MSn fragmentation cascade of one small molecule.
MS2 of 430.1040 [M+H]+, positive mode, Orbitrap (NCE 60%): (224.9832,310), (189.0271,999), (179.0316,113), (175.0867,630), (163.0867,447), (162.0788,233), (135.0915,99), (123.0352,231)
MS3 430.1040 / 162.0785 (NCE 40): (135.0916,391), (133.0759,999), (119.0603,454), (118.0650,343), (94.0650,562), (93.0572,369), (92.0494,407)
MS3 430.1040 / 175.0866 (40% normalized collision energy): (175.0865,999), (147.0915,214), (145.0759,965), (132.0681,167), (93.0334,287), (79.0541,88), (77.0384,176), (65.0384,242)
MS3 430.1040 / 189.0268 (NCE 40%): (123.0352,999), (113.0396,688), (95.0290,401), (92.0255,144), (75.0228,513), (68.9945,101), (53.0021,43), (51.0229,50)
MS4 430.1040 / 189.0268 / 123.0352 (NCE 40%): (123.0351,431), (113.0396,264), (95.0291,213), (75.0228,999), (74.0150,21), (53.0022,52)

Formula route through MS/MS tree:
C18H19F3N3O4S+, minus C9H9F3NO3S gives C9H10N2O+
C18H19F3N3O4S+, minus C8H8F3NO3S gives C10H11N2O+
- Which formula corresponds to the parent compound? C18H18F3N3O4S
- SMILES: Cc1nn(CCNS(=O)(=O)c2ccc(OC(F)(F)F)cc2)c(C)c1-c1ccco1
